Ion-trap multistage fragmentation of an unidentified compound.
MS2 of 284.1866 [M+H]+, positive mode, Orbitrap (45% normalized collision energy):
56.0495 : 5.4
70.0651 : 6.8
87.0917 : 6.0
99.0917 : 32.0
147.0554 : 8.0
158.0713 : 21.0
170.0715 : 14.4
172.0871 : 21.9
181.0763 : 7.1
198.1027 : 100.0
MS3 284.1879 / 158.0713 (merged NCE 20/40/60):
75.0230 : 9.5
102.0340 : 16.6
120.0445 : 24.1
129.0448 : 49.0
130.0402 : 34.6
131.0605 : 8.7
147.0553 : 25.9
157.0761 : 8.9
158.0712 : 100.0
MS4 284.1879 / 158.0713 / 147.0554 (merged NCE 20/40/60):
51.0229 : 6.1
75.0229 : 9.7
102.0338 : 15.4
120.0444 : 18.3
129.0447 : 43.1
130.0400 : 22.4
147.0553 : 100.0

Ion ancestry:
C16H22N5+, minus C7H14N2 gives C9H8N3+
Determine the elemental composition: C16H21N5. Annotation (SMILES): c1ccc2nc(N3CCC(N4CCNCC4)C3)cnc2c1.
